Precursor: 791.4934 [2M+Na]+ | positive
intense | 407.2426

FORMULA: C22H32N4O2
PRECURSOR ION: C44H64N8NaO4+
INSTRUMENT: Bruker timsTOF Pro 2
COLLISION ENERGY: 40 eV
CCS: 287.6
